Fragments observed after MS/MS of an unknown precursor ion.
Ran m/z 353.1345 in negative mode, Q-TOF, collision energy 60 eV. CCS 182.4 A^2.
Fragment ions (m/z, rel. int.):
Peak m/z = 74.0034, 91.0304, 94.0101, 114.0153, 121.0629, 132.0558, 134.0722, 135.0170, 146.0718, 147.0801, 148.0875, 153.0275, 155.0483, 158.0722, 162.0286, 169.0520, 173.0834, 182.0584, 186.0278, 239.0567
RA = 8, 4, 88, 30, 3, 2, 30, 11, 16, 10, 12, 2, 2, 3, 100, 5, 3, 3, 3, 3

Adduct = [M-H]-
Fragments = 173.0834 C9H9N4-; 162.0286 C5H3F3N3-; 158.0722 C9H8N3-; 148.0875 C8H10N3-; 146.0718 C8H8N3-; 134.0722 C7H8N3-; 114.0153 C5H2F2N-; 91.0304 C5H3N2-
Formula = C15H17F3N6O
Smiles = COC1CC(c2nc(C3CC3)n[nH]2)N(c2ccc(C(F)(F)F)nn2)C1
Name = 3-[(2S,4R)-2-(3-cyclopropyl-1H-1,2,4-triazol-5-yl)-4-methoxypyrrolidin-1-yl]-6-(trifluoromethyl)pyridazine
